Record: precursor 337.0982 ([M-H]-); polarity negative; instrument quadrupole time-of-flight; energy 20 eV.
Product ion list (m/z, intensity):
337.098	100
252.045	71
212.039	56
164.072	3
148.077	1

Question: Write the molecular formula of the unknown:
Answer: C14H18N4O4S
Question: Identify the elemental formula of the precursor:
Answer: C14H17N4O4S-
Question: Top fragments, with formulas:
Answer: 252.045 C10H10N3O3S-, 212.039 C9H10NO3S-
Question: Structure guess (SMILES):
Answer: CCCc1nnc(NS(=O)(=O)c2ccc(C(=O)N(C)C)cc2)o1
